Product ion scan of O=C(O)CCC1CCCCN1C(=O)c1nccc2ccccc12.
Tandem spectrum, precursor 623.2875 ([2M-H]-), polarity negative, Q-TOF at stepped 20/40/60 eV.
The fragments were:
Medium, 5-30%: [128.051; 267.151]
Strong, above 30% of base peak: [311.140]
CCS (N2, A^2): 239.5
